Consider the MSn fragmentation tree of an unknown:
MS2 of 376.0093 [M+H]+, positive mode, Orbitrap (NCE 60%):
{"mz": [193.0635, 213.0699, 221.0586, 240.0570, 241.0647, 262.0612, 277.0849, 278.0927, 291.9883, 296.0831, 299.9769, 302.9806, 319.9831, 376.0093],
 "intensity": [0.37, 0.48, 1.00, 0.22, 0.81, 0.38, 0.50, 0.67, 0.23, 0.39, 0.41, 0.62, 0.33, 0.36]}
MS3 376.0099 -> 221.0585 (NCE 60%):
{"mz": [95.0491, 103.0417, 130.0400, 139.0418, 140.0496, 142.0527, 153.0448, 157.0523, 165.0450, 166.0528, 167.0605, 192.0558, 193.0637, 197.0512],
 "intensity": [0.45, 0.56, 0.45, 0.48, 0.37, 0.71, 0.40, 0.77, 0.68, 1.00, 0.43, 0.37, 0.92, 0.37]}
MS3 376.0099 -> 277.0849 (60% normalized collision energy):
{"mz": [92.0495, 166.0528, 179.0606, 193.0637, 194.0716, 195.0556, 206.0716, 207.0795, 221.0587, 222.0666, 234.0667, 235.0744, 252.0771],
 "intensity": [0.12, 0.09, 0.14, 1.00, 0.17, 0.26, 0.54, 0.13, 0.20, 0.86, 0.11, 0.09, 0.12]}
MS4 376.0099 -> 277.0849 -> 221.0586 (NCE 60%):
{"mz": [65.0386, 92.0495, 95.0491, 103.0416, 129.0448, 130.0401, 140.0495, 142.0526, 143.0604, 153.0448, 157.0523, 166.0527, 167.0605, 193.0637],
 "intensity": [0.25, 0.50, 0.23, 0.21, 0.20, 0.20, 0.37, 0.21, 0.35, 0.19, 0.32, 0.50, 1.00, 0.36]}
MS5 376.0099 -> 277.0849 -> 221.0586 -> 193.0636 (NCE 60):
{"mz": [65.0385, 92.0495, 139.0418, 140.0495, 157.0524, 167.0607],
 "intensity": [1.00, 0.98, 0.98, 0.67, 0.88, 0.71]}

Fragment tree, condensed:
C16H12BrFN3O2+ -(BrFH)-> C16H11N3O2+
1. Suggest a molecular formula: C16H11BrFN3O2
2. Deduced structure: Fc1c(Br)cccc1Nc1ncnc2cc3c(cc12)OCCO3
